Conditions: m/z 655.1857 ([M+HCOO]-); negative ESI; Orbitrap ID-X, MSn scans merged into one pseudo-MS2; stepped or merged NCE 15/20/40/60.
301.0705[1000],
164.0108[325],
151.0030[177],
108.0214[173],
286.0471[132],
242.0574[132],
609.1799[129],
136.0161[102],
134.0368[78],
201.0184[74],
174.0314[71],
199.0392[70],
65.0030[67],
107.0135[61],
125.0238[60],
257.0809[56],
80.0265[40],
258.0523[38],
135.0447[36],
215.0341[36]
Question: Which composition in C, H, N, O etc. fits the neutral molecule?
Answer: C28H34O15
Question: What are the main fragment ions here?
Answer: 609.1799 C28H33O15-, 301.0705 C16H13O6-, 286.0471 C15H10O6-, 242.0574 C14H10O4-, 164.0108 C8H4O4-, 151.0030 C7H3O4-, 136.0161 C7H4O3-, 108.0214 C6H4O2-
Question: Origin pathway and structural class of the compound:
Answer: Shikimates and Phenylpropanoids > Flavonoids
Question: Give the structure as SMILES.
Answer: OC1C(Oc2cc(O)c3c(c2)OC(c2ccc(OC)c(O)c2)CC3=O)OC(COC2OC(C)C(O)C(O)C2O)C(O)C1O
Question: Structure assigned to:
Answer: hesperidin
Question: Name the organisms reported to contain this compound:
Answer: Citrus reticulata, Citrus deliciosa, Citrus unshiu, Citrus maxima, among others
